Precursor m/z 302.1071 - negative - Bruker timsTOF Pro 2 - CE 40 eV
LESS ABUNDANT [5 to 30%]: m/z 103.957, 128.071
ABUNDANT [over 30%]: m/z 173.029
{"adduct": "[M-H]-", "formula": "C13H21NO5S", "smiles": "O=C(O)CC1CCCN1C(=O)CS(=O)(=O)C1CCCC1"}
